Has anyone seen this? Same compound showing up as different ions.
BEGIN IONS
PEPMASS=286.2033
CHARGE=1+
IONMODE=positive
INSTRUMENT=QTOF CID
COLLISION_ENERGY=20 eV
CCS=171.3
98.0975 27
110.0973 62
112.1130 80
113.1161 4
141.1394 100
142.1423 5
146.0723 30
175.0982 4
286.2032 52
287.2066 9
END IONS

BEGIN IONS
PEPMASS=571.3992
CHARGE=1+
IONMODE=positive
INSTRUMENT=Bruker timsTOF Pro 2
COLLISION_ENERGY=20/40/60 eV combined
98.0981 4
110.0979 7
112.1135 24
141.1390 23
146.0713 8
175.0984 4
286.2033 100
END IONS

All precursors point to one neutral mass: 285.1960 from 286.2033 as [M+H]+, 285.1960 from 571.3992 as [2M+H]+.
FORMULA	C16H23N5
FRAGMENTS	from the [2M+H]+ precursor, 286.2033 C16H24N5+, 146.0713 C8H8N3+, 141.1390 C8H17N2+, 112.1135 C7H14N+, 110.0979 C7H12N+
SMILES	CC1CCNCCC1NCc1nncn1-c1ccccc1
NAME	5-methyl-N-[(4-phenyl-4H-1,2,4-triazol-3-yl)methyl]azepan-4-amine
